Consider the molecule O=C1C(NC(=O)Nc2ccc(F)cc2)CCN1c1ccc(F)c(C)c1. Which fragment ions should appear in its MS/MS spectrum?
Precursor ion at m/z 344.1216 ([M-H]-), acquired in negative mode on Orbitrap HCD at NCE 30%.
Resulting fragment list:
40.0188  3 C2H2N-
41.9980  12 CNO-
110.0405  100 C6H5FN-
124.0560  3 C7H7FN-
163.0669  5 C9H8FN2-
177.0825  39 C10H10FN2-
187.0504  3 C10H7N2O2-
190.0664  5
193.0768  3
207.0931  3
233.0721  88
344.1205  27 C18H16F2N3O2-
